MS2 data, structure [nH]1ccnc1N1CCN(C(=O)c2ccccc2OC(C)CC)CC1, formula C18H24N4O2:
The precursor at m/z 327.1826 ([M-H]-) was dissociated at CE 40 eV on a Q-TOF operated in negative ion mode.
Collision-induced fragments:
108.057:100
136.040:42
162.056:30
93.034:10
134.072:8
151.098:7
118.029:6
107.050:5
CCS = 183.7
